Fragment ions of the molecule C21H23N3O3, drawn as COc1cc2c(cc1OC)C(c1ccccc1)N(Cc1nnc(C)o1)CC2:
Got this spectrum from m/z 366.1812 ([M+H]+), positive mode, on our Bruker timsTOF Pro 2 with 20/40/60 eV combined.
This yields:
m/z                  интенсивность (%)    отнесение
91.0546              74                   C7H7+
146.0605             2
165.0913             3                    C10H13O2+
174.0554             2
175.0634             3                    C10H9NO2+
190.0867             14                   C11H12NO2+
282.1495             100                  C18H20NO2+
366.1819             7                    C21H24N3O3+
